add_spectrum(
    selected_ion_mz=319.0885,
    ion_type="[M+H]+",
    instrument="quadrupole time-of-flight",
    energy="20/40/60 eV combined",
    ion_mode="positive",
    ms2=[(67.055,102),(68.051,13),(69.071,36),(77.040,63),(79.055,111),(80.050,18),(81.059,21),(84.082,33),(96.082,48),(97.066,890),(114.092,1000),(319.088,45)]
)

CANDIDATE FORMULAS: C13H19ClN2O3S (+2.3 ppm), C11H21ClF2N2S2 (+3.0 ppm), C14H17F2O4P (-6.4 ppm); 77 CHNOPSFCl formulas within 10 ppm
FORMULA: C13H19ClN2O3S
FRAGMENTS: 114.092 C6H12NO+; 97.066 C6H9O+; 79.055 C6H7+
NAME: N-[4-(aminomethyl)oxan-4-yl]-2-chloro-6-methylbenzene-1-sulfonamide
SMILES: Cc1cccc(Cl)c1S(=O)(=O)NC1(CN)CCOCC1
